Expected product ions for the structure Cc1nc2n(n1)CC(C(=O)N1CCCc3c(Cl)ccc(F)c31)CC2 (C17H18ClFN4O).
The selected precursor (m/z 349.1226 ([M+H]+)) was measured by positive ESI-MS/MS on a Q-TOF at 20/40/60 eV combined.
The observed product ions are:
Dominant: 349.1236 [C17H19ClFN4O+]
Intermediate: 110.0716 [C5H8N3+], 136.0873 [C7H10N3+], 164.0821 [C8H10N3O+], 183.9962 [C8H4ClFNO+], 186.0481 [C9H10ClFN+], 198.0481 [C10H10ClFN+]
Minor: 135.0482 [C8H6FN+], 148.0559 [C9H7FN+], 149.0633 [C9H8FN+], 151.0796 [C9H10FN+], 158.0172 [C7H6ClFN+], 162.0717 [C10H9FN+], 163.0793 [C10H10FN+], 170.0172 [C8H6ClFN+], 184.0326 [C9H8ClFN+], 240.0591 [C12H12ClFNO+]
CCS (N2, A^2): 180.3
